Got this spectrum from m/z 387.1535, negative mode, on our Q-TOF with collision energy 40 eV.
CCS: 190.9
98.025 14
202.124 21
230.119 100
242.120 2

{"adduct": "[M+HCOO]-", "candidate_formulas": "C15H18N8O2 (+0.1 ppm), C17H21F3N2O2 (-0.6 ppm), C14H28ClFN2O2S (+2.6 ppm), C12H19FN8O3 (-3.3 ppm); 52 CHNOPSFCl formulas within 10 ppm", "formula": "C17H21F3N2O2", "fragments": "230.119 C14H16NO2-, 202.124 C13H16NO-, 98.025 C4H4NO2-", "smiles": "CC(CCc1ccccc1)NC(=O)C1CC(=O)N(CC(F)(F)F)C1"}
